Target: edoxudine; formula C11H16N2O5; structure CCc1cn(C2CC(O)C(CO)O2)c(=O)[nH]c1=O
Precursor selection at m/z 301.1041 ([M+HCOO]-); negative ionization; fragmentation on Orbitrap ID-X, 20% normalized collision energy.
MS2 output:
mass         Intensity    label
255.0976     100          C11H15N2O5-
44.9977      31
41.9981      14           CNO-
165.0665     2            C8H9N2O2-
